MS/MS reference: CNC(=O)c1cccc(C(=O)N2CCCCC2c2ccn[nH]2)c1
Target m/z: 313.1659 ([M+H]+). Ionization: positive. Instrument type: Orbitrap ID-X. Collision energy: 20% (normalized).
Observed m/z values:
(133.076,2) [C8H9N2+]
(135.092,100) [C8H11N2+]
(148.039,2) [C8H6NO2+]
(162.055,30) [C9H8NO2+]
(179.081,3) [C9H11N2O2+]
(282.124,13) [C16H16N3O2+]
(295.156,3) [C17H19N4O+]
(313.166,53) [C17H21N4O2+]
